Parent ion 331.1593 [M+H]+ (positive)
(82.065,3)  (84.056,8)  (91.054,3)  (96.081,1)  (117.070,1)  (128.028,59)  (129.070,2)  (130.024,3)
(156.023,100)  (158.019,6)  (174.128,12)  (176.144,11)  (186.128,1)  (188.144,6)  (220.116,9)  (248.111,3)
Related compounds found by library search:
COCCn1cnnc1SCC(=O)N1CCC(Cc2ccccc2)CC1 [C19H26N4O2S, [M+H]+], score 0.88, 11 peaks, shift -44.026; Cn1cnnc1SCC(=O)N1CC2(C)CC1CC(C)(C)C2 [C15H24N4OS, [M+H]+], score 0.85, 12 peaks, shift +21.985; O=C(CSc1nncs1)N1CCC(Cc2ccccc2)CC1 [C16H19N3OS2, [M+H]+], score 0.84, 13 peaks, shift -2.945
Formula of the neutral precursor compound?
C17H22N4OS
Informative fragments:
91.054 = benzyl/tropylium
rdbe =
9
What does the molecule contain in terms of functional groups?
amide; thioether; benzene ring; piperidine
SMILES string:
Cn1cnnc1SCC(=O)N1CCC(Cc2ccccc2)CC1
Instrument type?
Bruker timsTOF Pro 2
Which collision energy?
40 eV
CCS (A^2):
183.7
